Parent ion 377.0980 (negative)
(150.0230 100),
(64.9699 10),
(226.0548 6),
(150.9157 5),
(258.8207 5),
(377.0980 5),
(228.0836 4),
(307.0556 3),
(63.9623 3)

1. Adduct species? [M-H]-
2. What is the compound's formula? C18H19FN2O4S
3. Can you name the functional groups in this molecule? amide, sulfonamide, benzene ring, aryl fluoride
4. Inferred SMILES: Cc1cc(NC(=O)c2cccc(S(=O)(=O)NC3CCOC3)c2)ccc1F
5. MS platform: Orbitrap ID-X
6. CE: NCE 45%
